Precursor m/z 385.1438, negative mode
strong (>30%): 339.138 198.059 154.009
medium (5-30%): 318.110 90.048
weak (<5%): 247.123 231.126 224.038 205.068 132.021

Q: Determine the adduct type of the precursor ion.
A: [M+HCOO]-
Q: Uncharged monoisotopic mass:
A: 340.1457
Q: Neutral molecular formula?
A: C16H24N2O4S
Q: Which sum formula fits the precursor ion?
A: C17H25N2O6S-
Q: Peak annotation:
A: 339.138 C16H23N2O4S-, 198.059 C9H12NO2S-, 154.009 C7H6O2S-, 90.048 C7H6-
Q: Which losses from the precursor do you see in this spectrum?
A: CH2O2 (formic acid from the adduct) to 339.138
Q: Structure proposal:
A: C(C(=O)NC1CCC1COC)c1ccc(S(=O)(=O)N(C)C)cc1
Q: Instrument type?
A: Bruker timsTOF Pro 2
Q: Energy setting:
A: 20/40/60 eV combined
Q: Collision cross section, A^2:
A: 189.1
